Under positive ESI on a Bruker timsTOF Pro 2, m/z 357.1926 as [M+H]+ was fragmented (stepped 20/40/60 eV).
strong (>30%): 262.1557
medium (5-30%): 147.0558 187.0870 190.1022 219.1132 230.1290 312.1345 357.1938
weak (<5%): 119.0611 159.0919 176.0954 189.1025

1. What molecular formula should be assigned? C19H24N4O3
2. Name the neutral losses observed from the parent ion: C2H7N (dimethylamine or ethylamine) to 312.1345
3. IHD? 10
4. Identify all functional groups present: amide, methoxy, pyridine, pyrrolidine
5. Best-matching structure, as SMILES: COC1CC(COc2cccnc2)N(c2ccc(C(=O)N(C)C)cn2)C1
